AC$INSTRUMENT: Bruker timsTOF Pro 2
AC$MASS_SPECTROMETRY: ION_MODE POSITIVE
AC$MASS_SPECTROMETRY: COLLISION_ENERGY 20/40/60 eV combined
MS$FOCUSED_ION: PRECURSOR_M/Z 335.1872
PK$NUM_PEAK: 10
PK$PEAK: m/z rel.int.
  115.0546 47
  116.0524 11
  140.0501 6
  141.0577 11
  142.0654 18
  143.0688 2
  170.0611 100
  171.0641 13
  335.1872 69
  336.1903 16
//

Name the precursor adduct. [M+H]+
Which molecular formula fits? C20H22N4O
What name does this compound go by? 1-{4-[3-(1-methyl-1H-pyrazol-5-yl)piperidine-1-carbonyl]phenyl}cyclopropane-1-carbonitrile
2D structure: Cn1nccc1C1CCCN(C(=O)c2ccc(C3(C#N)CC3)cc2)C1
